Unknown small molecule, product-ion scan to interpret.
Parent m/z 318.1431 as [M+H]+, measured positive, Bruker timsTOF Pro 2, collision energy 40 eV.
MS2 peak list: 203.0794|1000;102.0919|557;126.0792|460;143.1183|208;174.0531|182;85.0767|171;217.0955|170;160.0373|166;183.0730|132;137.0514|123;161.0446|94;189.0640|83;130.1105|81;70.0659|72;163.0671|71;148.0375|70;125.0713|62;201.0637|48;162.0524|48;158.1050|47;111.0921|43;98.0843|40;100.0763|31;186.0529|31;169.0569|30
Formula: C14H18F3N3O2
Smiles: COCCN1CCN(Cc2ncccc2C(F)(F)F)CC1=O
